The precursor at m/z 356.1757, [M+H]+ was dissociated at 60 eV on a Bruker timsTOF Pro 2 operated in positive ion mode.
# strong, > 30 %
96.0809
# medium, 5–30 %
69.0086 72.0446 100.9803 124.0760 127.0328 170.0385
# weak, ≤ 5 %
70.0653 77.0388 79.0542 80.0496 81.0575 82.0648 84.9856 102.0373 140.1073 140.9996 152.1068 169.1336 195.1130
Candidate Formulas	C23H21N3O (-0.1 ppm), C15H22F5N3O (+0.3 ppm), C16H31Cl2NO3 (+0.9 ppm), C15H25N5O3S (+1.7 ppm); 46 CHNOPSFCl formulas within 10 ppm
Formula	C15H25N5O3S
Precursor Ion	C15H26N5O3S+
Fragments	170.0385 C6H8N3OS+; 127.0328 C5H7N2S+; 96.0809 C6H10N+; 72.0446 C3H6NO+; 69.0086 C2HN2O+
Smiles	CCCc1nnc(NC(=O)N2CCCC(O)(CC(=O)N(C)C)C2)s1
